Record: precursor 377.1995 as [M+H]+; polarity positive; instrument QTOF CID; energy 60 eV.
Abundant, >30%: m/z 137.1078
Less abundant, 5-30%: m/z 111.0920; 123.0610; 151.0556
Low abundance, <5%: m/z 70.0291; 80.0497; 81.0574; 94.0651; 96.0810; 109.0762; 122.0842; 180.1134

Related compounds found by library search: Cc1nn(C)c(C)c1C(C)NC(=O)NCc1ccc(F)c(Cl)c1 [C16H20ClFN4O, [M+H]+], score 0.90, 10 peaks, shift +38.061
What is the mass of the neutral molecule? 376.1911
Formulas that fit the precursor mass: C19H25FN4O3 (+3.1 ppm), C17H25ClN8 (+8.4 ppm), C12H30F2N6OS2 (+8.4 ppm), C11H24F4N8O2 (-9.6 ppm); 67 CHNOPSFCl formulas within 10 ppm
What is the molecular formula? C19H25FN4O3
Write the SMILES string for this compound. Cc1nn(C)c(C)c1C(C)NC(=O)NCCc1cc(F)cc2c1OCOC2
Any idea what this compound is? 1-[2-(6-fluoro-2,4-dihydro-1,3-benzodioxin-8-yl)ethyl]-3-[1-(1,3,5-trimethyl-1H-pyrazol-4-yl)ethyl]urea
